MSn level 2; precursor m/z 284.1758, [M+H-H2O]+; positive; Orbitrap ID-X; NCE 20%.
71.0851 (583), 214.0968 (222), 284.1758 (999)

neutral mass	301.1790
candidate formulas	C17H23N3O2 (+0.2 ppm), C12H24ClN7 (+3.0 ppm), C12H23F4N3O (+4.5 ppm); 9 CHNOPSFCl formulas within 5 ppm
formula	C17H23N3O2
fragments	214.0968 C12H12N3O+, 71.0851 C5H11+
smiles	CCCC(C)C(=O)Nc1c(C)n(C)n(-c2ccccc2)c1=O
